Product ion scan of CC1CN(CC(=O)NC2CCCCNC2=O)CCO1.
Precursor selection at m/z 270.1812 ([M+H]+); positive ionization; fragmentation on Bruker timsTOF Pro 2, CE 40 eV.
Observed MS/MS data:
{70.0653, 5} <C4H8N+>; {84.0808, 10} <C5H10N+>; {86.0965, 2} <C5H12N+>; {96.0811, 6} <C6H10N+>; {99.0678, 3} <C5H9NO+>; {114.0917, 100} <C6H12NO+>
Ion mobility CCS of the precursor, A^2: 166.4
